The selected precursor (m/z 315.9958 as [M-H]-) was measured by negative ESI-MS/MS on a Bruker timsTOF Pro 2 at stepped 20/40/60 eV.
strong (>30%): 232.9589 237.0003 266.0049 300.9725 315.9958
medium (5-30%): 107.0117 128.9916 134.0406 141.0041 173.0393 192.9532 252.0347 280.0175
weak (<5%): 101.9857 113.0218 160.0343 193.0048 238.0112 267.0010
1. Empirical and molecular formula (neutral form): C11H9ClFN3O3S
2. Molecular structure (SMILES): COc1cnc(NS(=O)(=O)c2ccc(F)cc2Cl)nc1
